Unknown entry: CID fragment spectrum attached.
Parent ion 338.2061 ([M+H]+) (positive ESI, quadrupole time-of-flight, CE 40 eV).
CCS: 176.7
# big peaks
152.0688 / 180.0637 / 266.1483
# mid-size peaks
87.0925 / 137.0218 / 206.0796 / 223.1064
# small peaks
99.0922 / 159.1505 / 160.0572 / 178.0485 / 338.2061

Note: [M+H]+ assumed; M = 338.2061 - 1.0073 = 337.1988 Da.
Mass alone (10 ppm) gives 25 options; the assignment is C15H26F3N3O2, error +3.3 ppm, RDBE 3.
Top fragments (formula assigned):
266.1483 C11H19F3N3O+, loss of C4H8O
223.1064 C9H14F3N2O+, loss of C6H13NO
206.0796 C9H11F3NO+, loss of C6H16N2O
180.0637 C7H9F3NO+, loss of C8H18N2O
178.0485 C7H7F3NO+, loss of C8H20N2O
152.0688 C6H9F3N+, loss of C9H18N2O2
137.0218 C5H4F3O+, loss of C10H23N3O
87.0925 C4H11N2+, loss of C11H16F3NO2
The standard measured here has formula C15H26F3N3O2 and structure CN1CC(C(=O)N2CCN(C(C)(C)CO)CC2)C(C(F)(F)F)C1.
